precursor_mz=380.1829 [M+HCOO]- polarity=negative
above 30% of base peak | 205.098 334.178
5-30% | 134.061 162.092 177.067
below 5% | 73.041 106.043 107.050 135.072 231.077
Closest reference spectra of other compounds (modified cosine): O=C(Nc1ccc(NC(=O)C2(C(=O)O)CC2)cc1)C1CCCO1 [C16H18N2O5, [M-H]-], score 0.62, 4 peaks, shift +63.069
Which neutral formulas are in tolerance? C17H25N3O4 (+0.6 ppm), C17H31ClFNS (-0.8 ppm), C15H27F2N3OS (+1.2 ppm), C15H30NO5P (-4.4 ppm); 27 CHNOPSFCl formulas within 10 ppm
What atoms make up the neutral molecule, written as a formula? C17H25N3O4
NEUTRAL_LOSSES: CH2O2 (formic acid from the adduct) to 334.178
Tentative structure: C(OC)C(CC)NC(=O)NCC(=O)NC1CCOc2ccccc21
Q: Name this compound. N-(3,4-dihydro-2H-1-benzopyran-4-yl)-2-{[(1-methoxybutan-2-yl)carbamoyl]amino}acetamide
MS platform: Bruker timsTOF Pro 2
CE: 20/40/60 eV combined
Collision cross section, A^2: 189.5
